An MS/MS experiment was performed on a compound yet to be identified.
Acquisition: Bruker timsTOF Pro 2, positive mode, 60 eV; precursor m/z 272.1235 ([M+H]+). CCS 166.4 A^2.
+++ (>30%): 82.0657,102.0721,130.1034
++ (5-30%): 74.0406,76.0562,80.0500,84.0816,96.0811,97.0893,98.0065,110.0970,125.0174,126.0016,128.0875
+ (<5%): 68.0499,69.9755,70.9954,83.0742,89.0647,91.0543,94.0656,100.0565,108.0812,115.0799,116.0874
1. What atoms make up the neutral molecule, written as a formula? C12H18FN3OS
2. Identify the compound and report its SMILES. Cc1cc(C(=O)NC2CCCN(CCF)C2)ns1
